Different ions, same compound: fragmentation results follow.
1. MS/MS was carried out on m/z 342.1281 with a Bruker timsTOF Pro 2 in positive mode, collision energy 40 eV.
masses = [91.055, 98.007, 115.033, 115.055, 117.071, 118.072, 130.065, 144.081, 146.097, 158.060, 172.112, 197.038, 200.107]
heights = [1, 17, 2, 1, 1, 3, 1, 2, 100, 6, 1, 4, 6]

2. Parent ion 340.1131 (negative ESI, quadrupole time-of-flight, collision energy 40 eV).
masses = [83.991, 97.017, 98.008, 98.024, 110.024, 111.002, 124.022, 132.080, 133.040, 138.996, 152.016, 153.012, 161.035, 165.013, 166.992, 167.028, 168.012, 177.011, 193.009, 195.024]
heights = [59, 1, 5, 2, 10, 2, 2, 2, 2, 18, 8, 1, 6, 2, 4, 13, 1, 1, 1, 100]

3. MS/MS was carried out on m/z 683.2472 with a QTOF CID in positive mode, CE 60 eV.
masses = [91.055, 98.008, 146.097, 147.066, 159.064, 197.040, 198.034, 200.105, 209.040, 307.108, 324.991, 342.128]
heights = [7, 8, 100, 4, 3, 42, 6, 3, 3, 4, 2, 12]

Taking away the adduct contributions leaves 341.1208 from 342.1281 as [M+H]+; 341.1204 from 340.1131 as [M-H]-; 341.1200 from 683.2472 as [2M+H]+.
1. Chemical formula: C18H19N3O2S
2. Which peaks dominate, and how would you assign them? from the [M-H]- precursor, 167.028 C7H7N2OS-, 152.016 C7H6NOS-, 138.996 C5H3N2OS-, 110.024 C5H4NO2-, 83.991 C3H2NS-
3. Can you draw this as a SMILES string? O=C(NCc1nccs1)C1CC(=O)N(c2ccc3c(c2)CCC3)C1
